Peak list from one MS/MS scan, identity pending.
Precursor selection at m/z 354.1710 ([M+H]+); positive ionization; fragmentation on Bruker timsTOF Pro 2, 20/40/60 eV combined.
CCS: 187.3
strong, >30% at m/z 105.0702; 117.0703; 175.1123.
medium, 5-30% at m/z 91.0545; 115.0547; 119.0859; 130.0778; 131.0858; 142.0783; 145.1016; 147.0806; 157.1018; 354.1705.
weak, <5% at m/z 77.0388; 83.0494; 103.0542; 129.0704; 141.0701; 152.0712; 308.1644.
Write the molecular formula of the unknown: C21H23NO4. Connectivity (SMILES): c1c(CC(=O)O)cccc1NC(=O)C1(c2ccc(C)cc2)CCOCC1.
